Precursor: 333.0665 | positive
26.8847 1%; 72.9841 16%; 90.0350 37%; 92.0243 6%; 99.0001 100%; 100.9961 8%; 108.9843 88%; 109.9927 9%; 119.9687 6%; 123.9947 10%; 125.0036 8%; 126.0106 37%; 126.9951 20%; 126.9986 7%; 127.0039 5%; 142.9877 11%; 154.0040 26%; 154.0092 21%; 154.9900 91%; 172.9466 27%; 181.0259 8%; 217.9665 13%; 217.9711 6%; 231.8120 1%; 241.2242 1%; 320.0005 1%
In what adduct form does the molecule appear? [M+H]+
Enter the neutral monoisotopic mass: 332.0598
Formula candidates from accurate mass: C10H19F2N2O2PS2 (-0.4 ppm), C13H17ClN2O4S (-1.6 ppm), C8H14F2N4O6S (-3.0 ppm), C10H17FO9S (+4.5 ppm), C20H7F3N2 (+9.3 ppm); 102 CHNOPSFCl formulas within 10 ppm
Best-fit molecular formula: C13H17ClN2O4S
Fragment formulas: 217.9665 C7H5ClNO3S+; 172.9466 C6H2ClO2S+; 154.0040 C7H5ClNO+; 126.0106 C6H5ClN+; 123.9947 C6H3ClN+; 108.9843 C6H2Cl+
What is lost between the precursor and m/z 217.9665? C6H13NO
Structure, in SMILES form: CCC1COCCN1C(=O)c1ccc(S(N)(=O)=O)c(Cl)c1
State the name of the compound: 2-chloro-4-(3-ethylmorpholine-4-carbonyl)benzene-1-sulfonamide
Instrument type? Bruker timsTOF Pro 2
CE: 60 eV
Collision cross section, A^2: 177.4
